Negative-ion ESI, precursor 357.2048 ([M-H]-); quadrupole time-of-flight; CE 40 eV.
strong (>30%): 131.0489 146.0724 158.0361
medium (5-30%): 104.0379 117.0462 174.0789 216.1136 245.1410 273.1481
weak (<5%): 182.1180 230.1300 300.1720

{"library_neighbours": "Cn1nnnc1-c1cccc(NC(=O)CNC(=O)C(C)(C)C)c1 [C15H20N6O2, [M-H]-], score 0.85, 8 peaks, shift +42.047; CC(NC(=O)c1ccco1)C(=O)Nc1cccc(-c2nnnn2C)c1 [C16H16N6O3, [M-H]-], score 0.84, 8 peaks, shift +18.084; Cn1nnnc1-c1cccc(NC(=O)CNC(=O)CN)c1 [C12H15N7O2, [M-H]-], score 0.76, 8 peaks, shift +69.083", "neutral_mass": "358.2117", "formula": "C18H26N6O2", "precursor_ion": "C18H25N6O2-", "fragments": "273.1481 C13H17N6O-, 182.1180 C10H16NO2-, 174.0789 C8H8N5-", "smiles": "CC(C)CC(=O)NC(C(=O)Nc1cccc(-c2nnnn2C)c1)C(C)C", "name": "3-methyl-N-[3-(1-methyl-1H-1,2,3,4-tetrazol-5-yl)phenyl]-2-(3-methylbutanamido)butanamide"}
